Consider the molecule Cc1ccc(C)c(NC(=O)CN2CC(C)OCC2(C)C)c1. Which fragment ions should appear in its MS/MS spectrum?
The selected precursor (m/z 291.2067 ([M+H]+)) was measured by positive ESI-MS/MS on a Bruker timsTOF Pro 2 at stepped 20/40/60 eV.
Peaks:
small [0-5%]: [72.0813 85.0652 86.0605 105.0707 107.0739 134.0973 162.1285]
medium [5-30%]: [70.0656 122.0970]
large [30-100%]: [142.1235 219.1499 291.2072]
Collision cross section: 171.5
